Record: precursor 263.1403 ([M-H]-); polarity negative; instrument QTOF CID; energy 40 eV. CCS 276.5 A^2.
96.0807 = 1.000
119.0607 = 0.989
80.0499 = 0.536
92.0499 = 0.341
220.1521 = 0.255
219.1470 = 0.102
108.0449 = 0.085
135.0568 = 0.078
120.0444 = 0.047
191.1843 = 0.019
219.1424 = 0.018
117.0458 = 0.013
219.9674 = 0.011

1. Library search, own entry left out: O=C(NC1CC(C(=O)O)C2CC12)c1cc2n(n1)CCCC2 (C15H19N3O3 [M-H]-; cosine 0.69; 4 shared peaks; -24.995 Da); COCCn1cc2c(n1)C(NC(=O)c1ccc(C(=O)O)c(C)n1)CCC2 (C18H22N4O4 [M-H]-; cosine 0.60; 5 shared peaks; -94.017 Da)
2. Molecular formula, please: C14H20N2O3
3. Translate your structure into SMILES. Cc1cccc(C(=O)NC(CC(C)(C)C)C(=O)O)n1
4. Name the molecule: 4,4-dimethyl-2-[(6-methylpyridin-2-yl)formamido]pentanoic acid
